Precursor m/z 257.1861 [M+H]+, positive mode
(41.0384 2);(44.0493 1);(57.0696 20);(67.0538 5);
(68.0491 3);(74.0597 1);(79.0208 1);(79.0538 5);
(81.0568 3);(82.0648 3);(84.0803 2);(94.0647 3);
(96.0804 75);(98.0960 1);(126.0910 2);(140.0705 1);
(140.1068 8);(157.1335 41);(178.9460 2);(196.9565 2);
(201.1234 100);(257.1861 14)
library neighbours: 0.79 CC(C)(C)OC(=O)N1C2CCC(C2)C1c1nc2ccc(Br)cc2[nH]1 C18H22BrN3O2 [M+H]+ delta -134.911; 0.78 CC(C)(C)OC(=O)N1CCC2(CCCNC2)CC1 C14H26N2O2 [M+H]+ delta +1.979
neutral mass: 256.1787
candidate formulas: C13H24N2O3 (+0.5 ppm)
formula: C13H24N2O3
fragments: 201.1234 C9H17N2O3+, 157.1335 C8H17N2O+, 140.1068 C8H14NO+, 96.0804 C6H10N+, 57.0696 C4H9+
diagnostic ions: 84.0803 = tetrahydropyridinium (piperidine type); 57.0696 = butyl cation
smiles: CC(C)(C)OC(=O)N1CCC2(CC1)CNCCO2
instrument: Orbitrap ID-X
collision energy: merged NCE 15/20/60
